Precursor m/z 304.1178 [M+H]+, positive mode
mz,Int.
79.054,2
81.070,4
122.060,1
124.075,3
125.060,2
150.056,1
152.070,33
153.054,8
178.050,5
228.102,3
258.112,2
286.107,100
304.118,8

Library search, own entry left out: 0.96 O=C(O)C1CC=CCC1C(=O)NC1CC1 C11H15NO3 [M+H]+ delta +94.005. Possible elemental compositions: C16H17NO5 (-0.5 ppm), C7H19F2N7S2 (-2.0 ppm), C9H17N7O3S (-2.8 ppm), C17H21NS2 (-3.4 ppm), C9H14FN7O4 (+4.6 ppm); 20 CHNOPSFCl formulas within 5 ppm. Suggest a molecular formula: C16H17NO5. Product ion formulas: 286.107 C16H16NO4+; 178.050 C9H8NO3+; 153.054 C8H9O3+; 152.070 C8H10NO2+; 81.070 C6H9+. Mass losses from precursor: H2O (water) to 286.107. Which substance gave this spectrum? 6-[(6-methyl-1,3-benzodioxol-5-yl)carbamoyl]cyclohex-3-ene-1-carboxylic acid. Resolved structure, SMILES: Cc1cc2c(cc1NC(=O)C1CC=CCC1C(=O)O)OCO2. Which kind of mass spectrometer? Orbitrap ID-X. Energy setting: NCE 20.
